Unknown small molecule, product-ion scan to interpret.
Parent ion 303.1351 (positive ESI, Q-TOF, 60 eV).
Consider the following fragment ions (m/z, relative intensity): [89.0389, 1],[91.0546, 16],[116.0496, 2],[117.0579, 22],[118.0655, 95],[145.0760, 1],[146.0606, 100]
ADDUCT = [M+H]+
NEUTRAL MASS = 302.1267
PRECURSOR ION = C16H19N2O4+
FRAGMENTS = 146.0606 C9H8NO+; 118.0655 C8H8N+; 117.0579 C8H7N+; 91.0546 C7H7+
DIAGNOSTIC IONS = 91.0546 = benzyl/tropylium
FORMULA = C16H18N2O4
RDBE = 9
GROUPS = carboxylic acid, amide, benzene ring
SMILES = CC(=O)N1CCc2cc(C(=O)NC3CC(C(=O)O)C3)ccc21
